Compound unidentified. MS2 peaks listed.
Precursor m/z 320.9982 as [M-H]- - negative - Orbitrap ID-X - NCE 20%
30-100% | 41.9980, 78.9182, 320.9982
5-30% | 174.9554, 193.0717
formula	C12H11BrN4O2
groups	amide; furan; aryl bromide
smiles	O=C(NC1CN(c2cnccn2)C1)c1ccc(Br)o1
